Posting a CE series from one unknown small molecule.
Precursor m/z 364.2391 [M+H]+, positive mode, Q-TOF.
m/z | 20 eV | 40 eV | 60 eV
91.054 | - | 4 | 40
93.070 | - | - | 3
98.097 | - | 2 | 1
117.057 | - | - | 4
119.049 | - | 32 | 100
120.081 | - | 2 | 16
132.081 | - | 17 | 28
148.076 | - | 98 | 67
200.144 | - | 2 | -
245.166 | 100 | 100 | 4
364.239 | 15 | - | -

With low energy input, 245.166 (C15H21N2O+) is the prominent product ion; with high energy input, 119.049 (C8H7O+) is.
FORMULA	C23H29N3O
SMILES	CNC(=O)c1cccc(CN2CCC(CN3CCc4ccccc43)CC2)c1
